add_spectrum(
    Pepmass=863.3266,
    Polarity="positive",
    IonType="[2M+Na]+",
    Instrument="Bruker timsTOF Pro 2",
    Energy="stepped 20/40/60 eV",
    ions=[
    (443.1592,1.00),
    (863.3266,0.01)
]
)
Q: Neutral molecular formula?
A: C24H24N2O5
Q: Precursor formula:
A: C48H48N4NaO10+
Q: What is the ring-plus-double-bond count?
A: 14
